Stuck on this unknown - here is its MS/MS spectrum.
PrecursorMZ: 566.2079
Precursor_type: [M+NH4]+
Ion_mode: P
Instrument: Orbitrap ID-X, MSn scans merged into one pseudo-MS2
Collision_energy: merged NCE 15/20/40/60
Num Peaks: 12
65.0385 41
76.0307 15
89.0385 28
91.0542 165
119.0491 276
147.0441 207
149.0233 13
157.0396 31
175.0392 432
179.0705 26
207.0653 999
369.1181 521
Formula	C23H32O15
Name	Sibiricose A6
Smiles	COc1cc(C=CC(=O)OC2C(O)C(CO)OC2(CO)OC2OC(CO)C(O)C(O)C2O)cc(OC)c1O
Reported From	Polygala tenuifolia, Polygala sibirica, Asemeia floribunda, Polygala arillata
